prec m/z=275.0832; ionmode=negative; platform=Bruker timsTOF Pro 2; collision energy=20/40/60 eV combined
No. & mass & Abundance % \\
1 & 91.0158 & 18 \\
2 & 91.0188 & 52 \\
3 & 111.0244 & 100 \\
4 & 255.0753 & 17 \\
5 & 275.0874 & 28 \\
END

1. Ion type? [M-H]-
2. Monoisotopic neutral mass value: 276.0910
3. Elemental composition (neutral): C14H13FN2O3
4. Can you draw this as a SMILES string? COc1cccc(CNC(=O)c2c(O)cccc2F)n1
